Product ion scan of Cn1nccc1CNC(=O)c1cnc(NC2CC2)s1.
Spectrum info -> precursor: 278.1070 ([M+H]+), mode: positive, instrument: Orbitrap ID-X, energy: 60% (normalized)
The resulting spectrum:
42.034	3	C2H4N+
55.041	3	C3H5N+
58.995	3
68.049	5
73.010	3
83.060	4	C4H7N2+
86.006	3	C3H4NS+
95.060	100	C5H7N2+
100.009	9	C3H4N2S+
100.021	3
101.017	3	C3H5N2S+
113.017	3	C4H5N2S+
114.037	3
139.032	4	C6H7N2S+
141.048	6	C6H9N2S+
167.027	3	C7H7N2OS+
